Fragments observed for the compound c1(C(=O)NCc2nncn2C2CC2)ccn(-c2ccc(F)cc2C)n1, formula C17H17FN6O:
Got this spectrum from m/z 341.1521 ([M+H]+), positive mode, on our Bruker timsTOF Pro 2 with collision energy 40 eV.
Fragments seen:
#peak_mz,Abund
122.0719,9.2
148.0563,4.5
160.0437,8.9
175.0674,2.4
203.0623,100.0
